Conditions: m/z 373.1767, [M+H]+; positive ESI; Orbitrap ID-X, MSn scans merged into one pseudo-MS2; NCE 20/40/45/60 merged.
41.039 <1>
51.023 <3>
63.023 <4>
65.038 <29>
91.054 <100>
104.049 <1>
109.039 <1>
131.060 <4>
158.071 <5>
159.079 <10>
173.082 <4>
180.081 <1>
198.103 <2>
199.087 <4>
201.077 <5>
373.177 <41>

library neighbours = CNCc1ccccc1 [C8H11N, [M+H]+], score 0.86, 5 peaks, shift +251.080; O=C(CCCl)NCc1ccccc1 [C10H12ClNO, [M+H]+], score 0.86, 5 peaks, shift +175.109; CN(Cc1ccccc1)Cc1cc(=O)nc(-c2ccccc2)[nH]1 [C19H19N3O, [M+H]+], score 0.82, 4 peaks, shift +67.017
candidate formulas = C21H20N6O (-1.2 ppm), C12H26ClFN6O4 (+1.7 ppm), C18H29O6P (-2.0 ppm), C17H28ClF3O3 (+4.1 ppm); 39 CHNOPSFCl formulas within 5 ppm
formula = C21H20N6O
fragments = 201.077 C10H9N4O+; 199.087 C12H11N2O+; 173.082 C9H9N4+; 159.079 C9H9N3+; 158.071 C9H8N3+; 91.054 C7H7+; 63.023 C5H3+
diagnostic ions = 91.054 = benzyl/tropylium
groups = amide, benzene ring, pyridine, imidazole, pyrazole
smiles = Cc1c(C(=O)NCc2ccc(-n3ccnc3)nc2)cnn1Cc1ccccc1
